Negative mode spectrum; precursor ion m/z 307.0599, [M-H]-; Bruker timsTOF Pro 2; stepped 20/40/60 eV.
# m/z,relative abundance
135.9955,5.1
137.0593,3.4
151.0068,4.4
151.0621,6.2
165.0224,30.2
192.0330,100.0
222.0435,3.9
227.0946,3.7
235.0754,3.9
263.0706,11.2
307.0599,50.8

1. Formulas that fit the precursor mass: C8H14Cl2N8O (+1.3 ppm), C13H13ClN4O3 (-1.4 ppm), C11H12N6O3S (-6.4 ppm), C9H6F2N10O (-7.3 ppm); 73 CHNOPSFCl formulas within 10 ppm
2. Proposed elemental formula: C13H13ClN4O3
3. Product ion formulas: 263.0706 C12H12ClN4O-, 192.0330 C9H7ClN3-, 151.0621 C6H7N4O-
4. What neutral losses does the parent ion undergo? CO2 (carbon dioxide) to 263.0706
5. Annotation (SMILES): Cc1nn(-c2cccc(Cl)c2)nc1C(=O)NC(C)C(=O)O
